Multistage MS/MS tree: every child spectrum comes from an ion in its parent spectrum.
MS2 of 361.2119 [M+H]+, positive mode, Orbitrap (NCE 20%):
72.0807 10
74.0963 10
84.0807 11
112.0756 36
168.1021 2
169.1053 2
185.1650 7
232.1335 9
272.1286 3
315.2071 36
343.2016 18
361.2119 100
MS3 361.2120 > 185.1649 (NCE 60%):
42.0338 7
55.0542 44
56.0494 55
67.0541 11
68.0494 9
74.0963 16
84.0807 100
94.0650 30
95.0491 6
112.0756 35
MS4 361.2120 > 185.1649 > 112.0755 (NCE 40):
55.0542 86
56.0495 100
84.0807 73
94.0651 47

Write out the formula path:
C20H29N2O4+ -(C10H8O3)-> C10H21N2O+ -(C4H11N)-> C6H10NO+
FORMULA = C20H28N2O4
SMILES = CC(C)N(C)C(=O)C1CCN(C(=O)CCc2ccc(C(=O)O)cc2)CC1
